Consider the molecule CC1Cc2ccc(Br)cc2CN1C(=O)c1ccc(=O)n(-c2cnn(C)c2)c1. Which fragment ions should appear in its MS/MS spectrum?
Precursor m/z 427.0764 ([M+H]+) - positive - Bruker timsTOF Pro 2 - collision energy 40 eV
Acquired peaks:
m/z: 204.0773, 224.0072, 427.0769, 150.0667, 202.0615, 176.0827, 130.0781, 162.0669, 245.1039, 161.0346, 302.0183, 174.0669, 122.0723, 330.0134, 136.0397, 108.0563
RelativeIntensity: 100, 25, 22, 20, 18, 11, 9, 6, 6, 5, 4, 4, 4, 2, 2, 2
CCS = 195.5
